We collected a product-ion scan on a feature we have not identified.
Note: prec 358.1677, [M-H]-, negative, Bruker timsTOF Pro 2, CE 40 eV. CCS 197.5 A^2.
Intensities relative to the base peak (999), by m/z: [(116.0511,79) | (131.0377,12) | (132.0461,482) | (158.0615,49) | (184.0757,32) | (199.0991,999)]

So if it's [M-H]-, the molecule itself is 358.1677 + 1.0073 = 359.1750 Da.
Formula: C21H21N5O, +1.0 ppm, RDBE 14 (one of 52 candidates at 10 ppm).
Taking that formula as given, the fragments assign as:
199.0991 C11H11N4-, loss of C10H9NO
158.0615 C10H8NO-, loss of C11H12N4
132.0461 C8H6NO-, loss of C13H14N4
116.0511 C8H6N-, loss of C13H14N4O
These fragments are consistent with 1-(2-{[6-ethyl-2-(pyridin-4-yl)pyrimidin-4-yl]amino}ethyl)-2,3-dihydro-1H-indol-2-one, C21H21N5O (CCc1cc(NCCN2C(=O)Cc3ccccc32)nc(-c2ccncc2)n1).
Closely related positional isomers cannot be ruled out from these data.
